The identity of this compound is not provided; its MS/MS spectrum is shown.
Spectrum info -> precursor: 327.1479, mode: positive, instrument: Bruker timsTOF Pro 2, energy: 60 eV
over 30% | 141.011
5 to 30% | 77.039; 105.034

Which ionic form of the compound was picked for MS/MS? [M+H]+
Give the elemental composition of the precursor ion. C16H24ClN2O3+
Major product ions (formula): 141.011 C7H6ClO+; 105.034 C7H5O+; 77.039 C6H5+
Any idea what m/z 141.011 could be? C7H6ClO+
Lost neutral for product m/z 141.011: C9H18N2O2
Identify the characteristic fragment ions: 77.039 = phenyl
Which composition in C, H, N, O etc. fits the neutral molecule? C16H23ClN2O3
Annotation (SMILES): c1(OC(C)C)ccc(CN2CCOC(C)C2C(N)=O)cc1Cl
